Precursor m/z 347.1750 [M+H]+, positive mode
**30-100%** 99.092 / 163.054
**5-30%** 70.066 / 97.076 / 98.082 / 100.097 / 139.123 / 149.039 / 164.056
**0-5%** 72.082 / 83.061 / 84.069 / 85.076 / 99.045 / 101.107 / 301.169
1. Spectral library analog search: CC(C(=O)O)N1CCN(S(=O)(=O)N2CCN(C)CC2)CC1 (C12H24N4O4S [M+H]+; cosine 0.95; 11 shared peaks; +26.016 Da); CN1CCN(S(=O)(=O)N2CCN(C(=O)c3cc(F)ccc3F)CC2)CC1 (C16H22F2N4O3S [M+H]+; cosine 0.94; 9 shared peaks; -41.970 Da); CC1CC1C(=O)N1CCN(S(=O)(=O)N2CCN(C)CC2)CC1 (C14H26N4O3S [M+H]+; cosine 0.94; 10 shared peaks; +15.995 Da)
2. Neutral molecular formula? C14H26N4O4S
3. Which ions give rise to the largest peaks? 163.054 C5H11N2O2S+, 99.092 C5H11N2+, 97.076 C5H9N2+
4. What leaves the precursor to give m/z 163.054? C9H16N2O2
5. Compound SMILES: CN1CCN(S(=O)(=O)N2CCN(C(C(=O)O)C3CC3)CC2)CC1
6. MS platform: Bruker timsTOF Pro 2
7. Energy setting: 40 eV
8. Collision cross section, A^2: 180.2
